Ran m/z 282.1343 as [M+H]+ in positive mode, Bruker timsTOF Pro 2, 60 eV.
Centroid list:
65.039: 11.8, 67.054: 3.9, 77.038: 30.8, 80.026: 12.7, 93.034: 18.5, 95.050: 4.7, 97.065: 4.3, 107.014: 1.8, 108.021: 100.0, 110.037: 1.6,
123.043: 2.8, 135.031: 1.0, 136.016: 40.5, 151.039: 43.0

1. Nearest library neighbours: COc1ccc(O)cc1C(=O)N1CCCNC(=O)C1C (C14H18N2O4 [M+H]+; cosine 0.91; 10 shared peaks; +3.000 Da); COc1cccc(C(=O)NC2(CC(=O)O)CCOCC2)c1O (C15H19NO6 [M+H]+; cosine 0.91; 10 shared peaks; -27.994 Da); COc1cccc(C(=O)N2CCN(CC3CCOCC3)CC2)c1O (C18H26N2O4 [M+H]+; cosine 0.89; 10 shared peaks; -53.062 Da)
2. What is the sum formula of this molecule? C14H19NO5
3. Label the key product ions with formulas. 151.039 C8H7O3+, 108.021 C6H4O2+, 77.038 C6H5+
4. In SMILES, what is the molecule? COc1cccc(C(=O)NCC2(O)CCOC2C)c1O
5. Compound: 2-hydroxy-N-[(3-hydroxy-2-methyloxolan-3-yl)methyl]-3-methoxybenzamide
